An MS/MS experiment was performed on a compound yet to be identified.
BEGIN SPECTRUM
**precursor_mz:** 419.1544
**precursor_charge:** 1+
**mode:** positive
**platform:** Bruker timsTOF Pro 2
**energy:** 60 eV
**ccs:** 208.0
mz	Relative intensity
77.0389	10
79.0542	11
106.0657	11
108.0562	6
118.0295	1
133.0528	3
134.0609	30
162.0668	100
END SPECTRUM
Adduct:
[M+H]+
Candidate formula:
C23H22N4O2S
Compound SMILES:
Cc1ccc(Sc2ccc(NC(=O)Cc3c(C)[nH]c4ccnn4c3=O)cc2)c(C)c1
Compound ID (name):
N-{4-[(2,4-dimethylphenyl)sulfanyl]phenyl}-2-{5-methyl-7-oxo-4H,7H-pyrazolo[1,5-a]pyrimidin-6-yl}acetamide
